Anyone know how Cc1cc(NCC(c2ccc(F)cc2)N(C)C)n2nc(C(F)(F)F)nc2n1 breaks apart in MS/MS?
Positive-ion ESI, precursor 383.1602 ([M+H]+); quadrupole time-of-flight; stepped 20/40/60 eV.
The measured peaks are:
strong (>30%): 166.104 177.039 338.103
medium (5-30%): 101.039 129.026 151.080 186.071 383.161
